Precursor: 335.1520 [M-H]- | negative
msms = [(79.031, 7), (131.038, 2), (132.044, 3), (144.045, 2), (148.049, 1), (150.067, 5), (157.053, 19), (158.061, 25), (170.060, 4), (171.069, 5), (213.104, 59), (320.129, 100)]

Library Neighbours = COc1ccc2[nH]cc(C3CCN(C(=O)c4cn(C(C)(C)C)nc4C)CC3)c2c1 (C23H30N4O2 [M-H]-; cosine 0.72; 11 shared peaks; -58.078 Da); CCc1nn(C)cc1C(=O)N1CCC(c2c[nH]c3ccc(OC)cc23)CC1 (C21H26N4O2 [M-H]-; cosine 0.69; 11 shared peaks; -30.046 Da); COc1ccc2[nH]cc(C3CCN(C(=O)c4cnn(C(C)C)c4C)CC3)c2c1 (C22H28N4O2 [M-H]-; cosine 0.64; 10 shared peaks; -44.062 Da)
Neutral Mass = 336.1586
Formula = C19H20N4O2
Fragments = 320.129 C18H16N4O2-; 213.104 C13H13N2O-; 158.061 C10H8NO-; 150.067 C7H8N3O-; 79.031 C4H3N2-
Smiles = c12ccc(OC)cc1c(C1CCN(C(=O)c3ccnnc3)CC1)c[nH]2
Instrument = Bruker timsTOF Pro 2
Collision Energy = 40 eV
Ccs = 187.6
